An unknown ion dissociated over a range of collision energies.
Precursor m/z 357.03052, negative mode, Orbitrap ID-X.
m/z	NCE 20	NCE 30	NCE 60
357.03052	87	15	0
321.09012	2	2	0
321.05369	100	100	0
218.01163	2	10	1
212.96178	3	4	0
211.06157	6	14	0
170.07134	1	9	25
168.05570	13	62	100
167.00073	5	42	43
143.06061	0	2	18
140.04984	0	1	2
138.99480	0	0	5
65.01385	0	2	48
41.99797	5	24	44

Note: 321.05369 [C17H10ClN4O-] is the top peak at low CE, replaced by 168.05570 [C10H6N3-] once the energy is high.
Q: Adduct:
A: [M-H]-
Q: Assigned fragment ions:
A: 321.05369 C17H10ClN4O-; 211.06157 C11H7N4O-; 170.07134 C10H8N3-; 168.05570 C10H6N3-; 143.06061 C9H7N2-; 65.01385 C3HN2-; 41.99797 CNO-
Q: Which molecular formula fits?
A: C17H12Cl2N4O
Q: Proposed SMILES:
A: O=C(NN=Cc1cn[nH]c1-c1ccccc1)c1ccc(Cl)cc1Cl
